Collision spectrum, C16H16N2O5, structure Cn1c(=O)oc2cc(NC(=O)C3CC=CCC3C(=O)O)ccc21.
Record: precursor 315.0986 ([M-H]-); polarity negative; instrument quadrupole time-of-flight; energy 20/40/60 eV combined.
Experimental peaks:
107.050(12%) (C7H7O-)
119.025(4%) (C6H3N2O-)
120.032(9%)
133.029(3%) (C8H5O2-)
148.028(100%) (C7H4N2O2-)
151.040(47%) (C8H7O3-)
161.035(3%) (C8H5N2O2-)
163.052(38%) (C8H7N2O2-)
175.015(23%) (C8H3N2O3-)
255.078(4%) (C14H11N2O3-)
256.085(3%) (C14H12N2O3-)
269.092(4%) (C15H13N2O3-)
271.109(31%) (C15H15N2O3-)
297.088(20%) (C16H13N2O4-)
315.099(43%) (C16H15N2O5-)
CCS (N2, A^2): 176.3
